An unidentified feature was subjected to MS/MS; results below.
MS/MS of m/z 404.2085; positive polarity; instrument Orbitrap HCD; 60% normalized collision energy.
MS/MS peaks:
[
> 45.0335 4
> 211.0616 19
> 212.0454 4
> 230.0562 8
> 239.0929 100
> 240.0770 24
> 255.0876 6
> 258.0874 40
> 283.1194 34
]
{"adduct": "[M+H]+", "formula": "C23H25N5O2", "smiles": "CCN(CCNC(=O)c1cc2c(=O)n(CC)c3ccccc3n2n1)c1ccccc1", "name": "5-ETHYL-N-{2-[ETHYL(PHENYL)AMINO]ETHYL}-4-OXO-4H,5H-PYRAZOLO[1,5-A]QUINOXALINE-2-CARBOXAMIDE"}
